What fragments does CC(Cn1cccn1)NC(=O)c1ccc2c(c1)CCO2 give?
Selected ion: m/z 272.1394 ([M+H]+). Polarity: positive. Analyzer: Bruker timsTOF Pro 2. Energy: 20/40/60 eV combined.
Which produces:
91.055 <0.20>
119.050 <0.10>
147.045 <1.00>
204.102 <0.23>
